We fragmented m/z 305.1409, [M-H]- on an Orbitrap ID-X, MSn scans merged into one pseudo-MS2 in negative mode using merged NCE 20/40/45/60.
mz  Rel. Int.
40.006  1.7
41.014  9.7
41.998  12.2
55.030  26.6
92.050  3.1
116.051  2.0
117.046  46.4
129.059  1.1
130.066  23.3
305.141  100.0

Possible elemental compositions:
C18H18N4O (+0.4 ppm), C15H27FOS2 (-1.8 ppm), C17H22O5 (+4.7 ppm); 13 CHNOPSFCl formulas within 5 ppm
Determine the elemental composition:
C18H18N4O
Compound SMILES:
Cc1ccc(Cc2n[nH]c(N(C)c3ccccc3)nc2=O)cc1
